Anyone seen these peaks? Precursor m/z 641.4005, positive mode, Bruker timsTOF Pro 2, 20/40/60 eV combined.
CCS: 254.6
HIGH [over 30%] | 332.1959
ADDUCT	[2M+Na]+
FORMULA	C16H27N3O3
PRECURSOR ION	C32H54N6NaO6+
